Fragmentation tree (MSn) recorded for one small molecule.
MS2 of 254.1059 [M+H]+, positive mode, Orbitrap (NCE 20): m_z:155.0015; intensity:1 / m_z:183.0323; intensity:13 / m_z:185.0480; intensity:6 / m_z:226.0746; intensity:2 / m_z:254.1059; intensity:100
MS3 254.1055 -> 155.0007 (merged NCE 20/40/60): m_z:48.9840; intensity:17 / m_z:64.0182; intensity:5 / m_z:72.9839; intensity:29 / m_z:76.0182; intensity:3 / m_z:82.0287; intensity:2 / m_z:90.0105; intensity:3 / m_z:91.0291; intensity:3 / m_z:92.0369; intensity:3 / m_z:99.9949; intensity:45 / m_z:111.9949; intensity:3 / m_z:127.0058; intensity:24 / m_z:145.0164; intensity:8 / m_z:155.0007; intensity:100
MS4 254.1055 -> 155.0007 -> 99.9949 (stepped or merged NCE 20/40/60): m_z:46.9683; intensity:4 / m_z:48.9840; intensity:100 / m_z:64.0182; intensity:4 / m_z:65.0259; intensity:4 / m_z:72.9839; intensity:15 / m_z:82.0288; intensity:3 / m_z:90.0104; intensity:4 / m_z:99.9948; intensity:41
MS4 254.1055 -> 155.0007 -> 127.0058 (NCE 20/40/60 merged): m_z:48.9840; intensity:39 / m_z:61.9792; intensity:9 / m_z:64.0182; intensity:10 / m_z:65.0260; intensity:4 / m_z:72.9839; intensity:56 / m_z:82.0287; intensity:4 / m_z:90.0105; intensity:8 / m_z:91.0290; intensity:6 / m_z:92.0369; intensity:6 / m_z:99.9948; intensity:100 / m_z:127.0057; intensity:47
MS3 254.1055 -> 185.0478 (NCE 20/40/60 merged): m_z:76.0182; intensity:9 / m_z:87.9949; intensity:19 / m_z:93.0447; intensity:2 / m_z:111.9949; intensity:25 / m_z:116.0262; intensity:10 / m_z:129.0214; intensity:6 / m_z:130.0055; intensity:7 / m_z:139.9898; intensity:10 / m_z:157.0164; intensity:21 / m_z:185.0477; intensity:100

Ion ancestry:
C12H17ClN3O+ -(C6H13N)-> C6H4ClN2O+ -(C2HNO)-> C4H3ClN+
C12H17ClN3O+ -(C6H13N)-> C6H4ClN2O+ -(CO)-> C5H4ClN2+
C12H17ClN3O+ -(C4H7N)-> C8H10ClN2O+
- What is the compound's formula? C12H16ClN3O
- Output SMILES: CCNc1ncc(C(=O)N2CCCC2)cc1Cl
